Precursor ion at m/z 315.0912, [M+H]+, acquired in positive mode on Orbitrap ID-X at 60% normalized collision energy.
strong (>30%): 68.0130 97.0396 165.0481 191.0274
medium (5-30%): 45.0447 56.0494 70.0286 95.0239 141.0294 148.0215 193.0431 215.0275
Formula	C15H14N4O2S
Groups	amide; benzene ring; thiazole; pyrimidine
Smiles	s1c(NC(=O)c2cc(OCC)ncn2)nc2c(C)cccc12
